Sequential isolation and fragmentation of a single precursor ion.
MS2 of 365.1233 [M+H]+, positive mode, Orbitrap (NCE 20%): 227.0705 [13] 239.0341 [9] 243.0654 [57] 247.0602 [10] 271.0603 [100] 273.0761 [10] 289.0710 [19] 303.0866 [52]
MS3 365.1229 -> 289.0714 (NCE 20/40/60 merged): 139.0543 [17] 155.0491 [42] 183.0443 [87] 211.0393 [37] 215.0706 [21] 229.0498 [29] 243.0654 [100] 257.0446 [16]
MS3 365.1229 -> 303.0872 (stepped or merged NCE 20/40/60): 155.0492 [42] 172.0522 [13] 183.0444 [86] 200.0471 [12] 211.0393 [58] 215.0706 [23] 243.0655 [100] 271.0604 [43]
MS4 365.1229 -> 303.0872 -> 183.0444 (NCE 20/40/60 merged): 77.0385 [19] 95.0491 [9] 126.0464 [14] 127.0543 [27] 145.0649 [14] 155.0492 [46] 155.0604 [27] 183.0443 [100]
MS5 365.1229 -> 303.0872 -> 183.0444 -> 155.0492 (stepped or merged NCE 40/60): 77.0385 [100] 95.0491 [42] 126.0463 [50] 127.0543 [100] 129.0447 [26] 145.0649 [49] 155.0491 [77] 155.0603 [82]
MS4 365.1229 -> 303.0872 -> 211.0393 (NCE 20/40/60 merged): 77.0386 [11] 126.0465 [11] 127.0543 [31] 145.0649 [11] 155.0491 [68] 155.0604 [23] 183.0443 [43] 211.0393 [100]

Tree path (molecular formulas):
C18H21O8+ -(C3H8O2)-> C15H13O6+
C18H21O8+ -(C2H6O2)-> C16H15O6+ -(C4H8O4)-> C12H7O2+ -(CO)-> C11H7O+
C18H21O8+ -(C2H6O2)-> C16H15O6+ -(C3H8O3)-> C13H7O3+
FORMULA: C18H20O8
SMILES: COC(=O)CC1CC2(C(=O)c3c(O)cccc3C2(O)C(=O)OC)C(C)O1
